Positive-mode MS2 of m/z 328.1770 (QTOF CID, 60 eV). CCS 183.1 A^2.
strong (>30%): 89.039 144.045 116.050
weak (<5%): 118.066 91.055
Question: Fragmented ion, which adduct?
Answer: [M+H]+
Question: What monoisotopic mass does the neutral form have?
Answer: 327.1695
Question: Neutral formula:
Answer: C17H21N5O2
Question: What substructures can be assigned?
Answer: amide, tertiary amine, benzene ring, indole
Question: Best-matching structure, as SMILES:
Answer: CN(C)Cc1nc(C(C)(C)NC(=O)c2cc3ccccc3[nH]2)no1
Question: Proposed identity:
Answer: N-(2-{5-[(dimethylamino)methyl]-1,2,4-oxadiazol-3-yl}propan-2-yl)-1H-indole-2-carboxamide
